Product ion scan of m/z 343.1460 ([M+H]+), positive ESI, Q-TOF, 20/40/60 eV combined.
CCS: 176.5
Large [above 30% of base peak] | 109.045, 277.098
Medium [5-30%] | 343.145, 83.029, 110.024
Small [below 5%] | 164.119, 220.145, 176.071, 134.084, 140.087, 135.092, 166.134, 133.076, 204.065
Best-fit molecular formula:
C19H19FN2O3
SMILES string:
CN(Cc1cccc(F)c1)C(=O)CN1C(=O)C2C3C=CC(C3)C2C1=O
Name:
2-{3,5-dioxo-4-azatricyclo[5.2.1.0,2,6]dec-8-en-4-yl}-N-[(3-fluorophenyl)methyl]-N-methylacetamide
